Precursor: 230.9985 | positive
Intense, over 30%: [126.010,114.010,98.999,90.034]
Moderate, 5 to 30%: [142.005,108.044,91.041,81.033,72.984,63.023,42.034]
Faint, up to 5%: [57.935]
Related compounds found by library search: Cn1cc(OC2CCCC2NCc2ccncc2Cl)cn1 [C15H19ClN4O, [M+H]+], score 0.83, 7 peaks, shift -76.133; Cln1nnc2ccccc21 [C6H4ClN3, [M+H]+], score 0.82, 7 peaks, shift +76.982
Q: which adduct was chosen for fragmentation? [M+H]+
Anyone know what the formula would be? C8H7ClN2O2S
Which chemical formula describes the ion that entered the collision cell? C8H8ClN2O2S+
What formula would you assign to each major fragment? 126.010 C6H5ClN+, 91.041 C6H5N+, 90.034 C6H4N+, 42.034 C2H4N+
Inferred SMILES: CC1=NS(=O)(=O)c2cc(Cl)ccc2N1
Compound: diazoxide
MS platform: Orbitrap ID-X
Energy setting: NCE 60
